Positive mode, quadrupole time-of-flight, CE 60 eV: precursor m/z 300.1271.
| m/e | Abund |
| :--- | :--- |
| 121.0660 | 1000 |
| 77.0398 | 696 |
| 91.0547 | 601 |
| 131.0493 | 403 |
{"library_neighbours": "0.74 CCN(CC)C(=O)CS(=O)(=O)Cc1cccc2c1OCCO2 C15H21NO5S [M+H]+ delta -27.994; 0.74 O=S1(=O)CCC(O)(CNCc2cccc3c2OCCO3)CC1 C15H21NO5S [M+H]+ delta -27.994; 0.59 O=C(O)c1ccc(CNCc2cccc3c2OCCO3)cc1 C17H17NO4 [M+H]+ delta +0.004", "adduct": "[M+H]+", "candidate_formulas": "C14H21NO4S (+2.3 ppm), C7H16ClF2N9 (+4.3 ppm), C9H22ClN5O2S (+5.2 ppm), C12H18FN5OS (-6.0 ppm), C14H22ClN3S (-8.3 ppm); 28 CHNOPSFCl formulas within 10 ppm", "formula": "C14H21NO4S", "fragments": "131.0493 C9H7O+; 121.0660 C8H9O+; 91.0547 C7H7+; 77.0398 C6H5+", "smiles": "Cc1cc(CNS(=O)(=O)CC(C)(C)C)ccc1C(=O)O"}
